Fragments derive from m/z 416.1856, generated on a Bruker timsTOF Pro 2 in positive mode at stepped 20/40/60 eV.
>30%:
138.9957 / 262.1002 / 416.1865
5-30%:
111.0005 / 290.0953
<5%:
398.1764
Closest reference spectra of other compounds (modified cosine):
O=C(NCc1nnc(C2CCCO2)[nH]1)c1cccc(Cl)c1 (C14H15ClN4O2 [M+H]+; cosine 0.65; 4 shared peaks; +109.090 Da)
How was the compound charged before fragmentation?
[M+H]+
Top-ranked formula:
C21H26ClN5O2
Key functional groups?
amide, benzene ring, pyrrolidine, aryl chloride
Structure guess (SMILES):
CCn1cnnc1CNC(=O)C1CC2CCCCC2N1C(=O)c1cccc(Cl)c1
